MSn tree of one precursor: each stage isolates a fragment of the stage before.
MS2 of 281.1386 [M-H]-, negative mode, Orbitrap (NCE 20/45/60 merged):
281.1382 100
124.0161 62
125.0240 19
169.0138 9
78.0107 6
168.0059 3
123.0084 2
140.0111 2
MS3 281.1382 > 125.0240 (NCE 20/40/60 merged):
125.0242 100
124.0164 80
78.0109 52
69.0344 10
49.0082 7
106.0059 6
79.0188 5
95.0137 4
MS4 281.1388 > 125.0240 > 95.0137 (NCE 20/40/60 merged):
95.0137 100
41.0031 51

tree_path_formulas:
C15H21O5- -(C9H16O2)-> C6H5O3- -(CH2O)-> C5H3O2-
What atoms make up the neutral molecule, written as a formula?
C15H22O5
In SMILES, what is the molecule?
CCCCCCCCOC(=O)c1cc(O)c(O)c(O)c1
Substance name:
Octyl gallate
